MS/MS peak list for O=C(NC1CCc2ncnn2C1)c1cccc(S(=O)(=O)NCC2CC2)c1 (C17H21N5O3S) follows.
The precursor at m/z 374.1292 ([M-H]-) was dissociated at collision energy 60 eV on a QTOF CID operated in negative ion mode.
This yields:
30-100%:
134.027 [C4H8NO2S-]
5-30%:
64.970 [HO2S-] 63.963 [O2S-] 120.055 [C6H6N3-]
0-5%:
141.000 210.060 [C10H12NO2S-] 116.018 [C4H6NOS-] 156.014 [C6H6NO2S-]
